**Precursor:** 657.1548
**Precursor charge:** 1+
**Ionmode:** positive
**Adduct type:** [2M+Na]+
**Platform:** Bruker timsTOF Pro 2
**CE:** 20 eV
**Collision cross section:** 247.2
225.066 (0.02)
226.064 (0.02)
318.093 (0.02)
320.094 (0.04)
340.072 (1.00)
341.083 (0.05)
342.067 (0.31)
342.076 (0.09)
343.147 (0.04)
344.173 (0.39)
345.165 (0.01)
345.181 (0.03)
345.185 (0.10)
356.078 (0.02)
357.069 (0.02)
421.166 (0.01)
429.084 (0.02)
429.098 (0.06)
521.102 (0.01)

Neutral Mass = 317.0819
Formula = C17H16ClNO3
Groups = amide, methoxy, benzene ring, aryl chloride
Name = 3-chloro-N-[(2,3-dihydro-1-benzofuran-2-yl)methyl]-5-methoxybenzamide
Smiles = COc1cc(Cl)cc(C(=O)NCC2Cc3ccccc3O2)c1
